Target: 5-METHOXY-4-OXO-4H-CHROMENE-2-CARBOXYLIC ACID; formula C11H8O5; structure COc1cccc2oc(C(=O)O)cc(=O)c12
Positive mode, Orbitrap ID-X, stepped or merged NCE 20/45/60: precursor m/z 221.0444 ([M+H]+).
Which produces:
68.997  2, 78.046  5, 108.020  5, 134.036  16 <C8H6O2+>, 150.031  2
154.026  3, 161.023  3 <C9H5O3+>, 162.031  7 <C9H6O3+>, 178.026  30 <C9H6O4+>, 206.021  79 <C10H6O5+>
221.044  100 <C11H9O5+>
